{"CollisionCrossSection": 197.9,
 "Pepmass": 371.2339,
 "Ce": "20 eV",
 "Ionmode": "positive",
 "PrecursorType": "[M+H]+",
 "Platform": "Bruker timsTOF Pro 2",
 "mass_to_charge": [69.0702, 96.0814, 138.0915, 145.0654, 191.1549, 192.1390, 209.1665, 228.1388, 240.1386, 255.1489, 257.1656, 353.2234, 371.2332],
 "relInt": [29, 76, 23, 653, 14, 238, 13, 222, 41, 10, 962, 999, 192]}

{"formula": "C22H30N2O3", "smiles": "O=C(N1CCC(O)(CNC(=O)c2cccc3c2CCC3)CC1)C(C)(C)C=C"}
